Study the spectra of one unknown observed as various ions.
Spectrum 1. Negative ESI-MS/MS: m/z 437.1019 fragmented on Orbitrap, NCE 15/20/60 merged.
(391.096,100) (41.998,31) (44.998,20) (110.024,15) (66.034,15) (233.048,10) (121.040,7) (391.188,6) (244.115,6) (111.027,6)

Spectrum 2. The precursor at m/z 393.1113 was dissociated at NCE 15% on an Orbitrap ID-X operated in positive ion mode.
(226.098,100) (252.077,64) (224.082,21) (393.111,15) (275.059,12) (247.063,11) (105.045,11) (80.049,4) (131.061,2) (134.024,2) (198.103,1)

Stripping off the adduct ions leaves 392.1037 from 437.1019 as [M+HCOO]-, 392.1040 from 393.1113 as [M+H]+.
Which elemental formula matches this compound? C21H17ClN4O2
Formula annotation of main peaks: from the [M+HCOO]- precursor, 391.096 C21H16ClN4O2-; 121.040 C6H5N2O-; 66.034 C4H4N-; 41.998 CNO-
Structure, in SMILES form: c1ccn(Cc2nc(-c3ccccc3)no2)c1C(=O)NCc1cccc(Cl)c1
